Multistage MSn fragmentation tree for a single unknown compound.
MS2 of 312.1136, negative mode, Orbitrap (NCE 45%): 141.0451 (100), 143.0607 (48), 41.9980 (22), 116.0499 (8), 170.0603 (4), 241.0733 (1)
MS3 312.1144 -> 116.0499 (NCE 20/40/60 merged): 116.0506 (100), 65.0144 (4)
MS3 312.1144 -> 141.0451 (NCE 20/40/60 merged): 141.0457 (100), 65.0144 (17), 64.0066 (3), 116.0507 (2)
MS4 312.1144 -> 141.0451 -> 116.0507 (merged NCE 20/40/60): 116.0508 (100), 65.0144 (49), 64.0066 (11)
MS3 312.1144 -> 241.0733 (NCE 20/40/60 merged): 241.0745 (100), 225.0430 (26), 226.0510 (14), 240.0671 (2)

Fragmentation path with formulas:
C20H14N3O- -(C12H8N2O)-> C8H6N-
C20H14N3O- -(C11H9NO)-> C9H5N2-
{"adduct": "[M-H]-", "formula": "C20H15N3O", "smiles": "O=C(NN=Cc1c[nH]c2ccccc12)c1cccc2ccccc12", "name": "N'-(1H-indol-3-ylmethylene)-1-naphthohydrazide"}
